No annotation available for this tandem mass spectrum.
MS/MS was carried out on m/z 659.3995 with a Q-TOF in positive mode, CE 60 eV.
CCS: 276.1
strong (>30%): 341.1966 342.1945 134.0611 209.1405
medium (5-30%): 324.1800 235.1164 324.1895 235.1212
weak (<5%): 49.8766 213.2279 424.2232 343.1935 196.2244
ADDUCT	[2M+Na]+
FORMULA	C17H26N4O2
SMILES	CC1C(N2CCOCC2)CCN1C(=O)c1cn(C)nc1C1CC1
